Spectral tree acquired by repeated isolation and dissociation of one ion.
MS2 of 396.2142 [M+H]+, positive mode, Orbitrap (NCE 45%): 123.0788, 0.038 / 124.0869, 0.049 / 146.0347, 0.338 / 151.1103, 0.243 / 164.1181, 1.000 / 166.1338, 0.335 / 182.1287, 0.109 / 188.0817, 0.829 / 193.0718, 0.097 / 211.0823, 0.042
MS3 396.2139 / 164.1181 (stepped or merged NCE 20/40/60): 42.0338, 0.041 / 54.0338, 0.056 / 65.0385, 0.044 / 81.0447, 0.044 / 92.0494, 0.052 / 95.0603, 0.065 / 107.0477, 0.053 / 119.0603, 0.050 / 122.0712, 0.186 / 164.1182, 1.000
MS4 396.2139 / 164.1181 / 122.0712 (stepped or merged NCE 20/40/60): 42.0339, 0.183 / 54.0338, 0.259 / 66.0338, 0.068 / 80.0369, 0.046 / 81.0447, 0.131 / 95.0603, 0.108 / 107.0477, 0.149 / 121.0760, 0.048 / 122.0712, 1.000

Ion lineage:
C20H26N7O2+, minus C11H12N4O2 gives C9H14N3+, minus C3H6 gives C6H8N3+
1. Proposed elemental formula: C20H25N7O2
2. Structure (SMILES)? Cc1cc(N2CCCC(NC(=O)c3cnc4c(cnn4C(C)C)c3)C2=O)n(C)n1
